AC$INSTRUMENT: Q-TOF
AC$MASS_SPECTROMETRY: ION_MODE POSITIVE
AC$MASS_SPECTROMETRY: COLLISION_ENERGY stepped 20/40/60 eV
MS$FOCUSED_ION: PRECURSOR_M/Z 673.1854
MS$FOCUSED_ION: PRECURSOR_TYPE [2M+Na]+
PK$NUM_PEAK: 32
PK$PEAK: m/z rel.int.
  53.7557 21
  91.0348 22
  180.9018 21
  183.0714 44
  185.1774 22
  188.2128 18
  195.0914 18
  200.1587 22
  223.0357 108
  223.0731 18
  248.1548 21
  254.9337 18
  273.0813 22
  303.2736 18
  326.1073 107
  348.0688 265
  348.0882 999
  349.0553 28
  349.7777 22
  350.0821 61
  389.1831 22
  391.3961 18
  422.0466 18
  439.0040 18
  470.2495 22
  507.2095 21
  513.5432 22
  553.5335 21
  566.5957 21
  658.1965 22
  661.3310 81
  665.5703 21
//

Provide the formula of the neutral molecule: C15H19NO5S
Which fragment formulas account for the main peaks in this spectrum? 348.0882 C15H19NNaO5S+, 183.0714 C9H13NOS+
Structure, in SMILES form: COc1ccc(S(=O)(=O)N2CC=C(C)CC2)c(CC(=O)O)c1
